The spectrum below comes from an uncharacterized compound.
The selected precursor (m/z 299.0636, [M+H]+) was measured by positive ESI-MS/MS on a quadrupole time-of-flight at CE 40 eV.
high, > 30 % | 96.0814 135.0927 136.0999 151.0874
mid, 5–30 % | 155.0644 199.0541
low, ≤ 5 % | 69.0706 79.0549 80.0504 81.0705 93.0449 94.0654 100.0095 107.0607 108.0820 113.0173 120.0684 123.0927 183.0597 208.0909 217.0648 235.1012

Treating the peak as [M+H]+ leaves a neutral of 299.0636 - 1.0073 = 298.0563 Da.
The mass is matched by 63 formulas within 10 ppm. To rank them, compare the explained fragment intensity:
C8H15FN4O3S2 -2.1 ppm, 100%
C10H16ClFN2O3S +3.0 ppm, 100%
C9H16FN2O4PS +3.6 ppm, 100%
C8H12F2N4O4S +5.3 ppm, 100%
C11H14N4O2S2 +1.7 ppm, 99%
Coverage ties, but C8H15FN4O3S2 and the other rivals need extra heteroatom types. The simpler C11H14N4O2S2 is right (+1.7 ppm; RDBE 7).
Which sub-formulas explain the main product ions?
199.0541 C8H11N2O2S+, loss of C3H4N2S
155.0644 C7H11N2S+, loss of C4H4N2O2S
136.0999 C8H12N2+, loss of C3H3N2O2S2
135.0927 C8H11N2+, loss of C3H4N2O2S2
113.0173 C4H5N2S+, loss of C7H10N2O2S
Each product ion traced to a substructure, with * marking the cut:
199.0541 *S(=O)(=O)c1cn2c(n1)CCCC2C
136.0999 *c1cn2c(n1)CCCC2C
135.0927 *c1cn2c(n1)CCCC2C
With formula C11H14N4O2S2, the structure that explains the spectrum is CC1CCCc2nc(S(=O)(=O)Nc3nccs3)cn21.
